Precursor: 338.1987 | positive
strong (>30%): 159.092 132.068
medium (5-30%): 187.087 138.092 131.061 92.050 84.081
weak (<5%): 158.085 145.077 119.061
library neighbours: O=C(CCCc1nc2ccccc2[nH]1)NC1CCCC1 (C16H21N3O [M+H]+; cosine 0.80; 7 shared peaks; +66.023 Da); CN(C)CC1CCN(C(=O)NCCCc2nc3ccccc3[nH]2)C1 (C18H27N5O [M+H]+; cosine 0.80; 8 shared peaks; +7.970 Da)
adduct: [M+H]+
neutral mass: 337.1903
formula: C19H23N5O
fragments: 159.092 C10H11N2+; 138.092 C8H12NO+; 132.068 C8H8N2+
smiles: O=C(CCCc1nc2ccccc2[nH]1)N1CCCC1Cn1cccn1
name: 4-(1H-1,3-benzodiazol-2-yl)-1-{2-[(1H-pyrazol-1-yl)methyl]pyrrolidin-1-yl}butan-1-one
instrument: Bruker timsTOF Pro 2
collision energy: 60 eV
ccs: 176.1
